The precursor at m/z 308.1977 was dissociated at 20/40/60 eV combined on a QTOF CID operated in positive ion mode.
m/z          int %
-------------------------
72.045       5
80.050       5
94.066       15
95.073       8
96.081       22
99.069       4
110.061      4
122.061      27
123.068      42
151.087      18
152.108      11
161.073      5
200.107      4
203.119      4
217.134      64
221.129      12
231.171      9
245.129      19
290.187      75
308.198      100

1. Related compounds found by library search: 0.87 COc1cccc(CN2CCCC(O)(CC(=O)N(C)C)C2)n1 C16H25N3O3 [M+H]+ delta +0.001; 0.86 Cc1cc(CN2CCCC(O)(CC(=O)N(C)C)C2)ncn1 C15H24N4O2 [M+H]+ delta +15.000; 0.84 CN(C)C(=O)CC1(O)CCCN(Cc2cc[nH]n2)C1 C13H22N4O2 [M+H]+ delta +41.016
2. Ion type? [M+H]+
3. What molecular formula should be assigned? C16H25N3O3
4. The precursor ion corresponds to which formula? C16H26N3O3+
5. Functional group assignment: amide, alcohol, methoxy, tertiary amine, pyridine, piperidine
6. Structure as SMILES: O(C)c1ccnc(CN2CCCC(O)(CC(=O)N(C)C)C2)c1
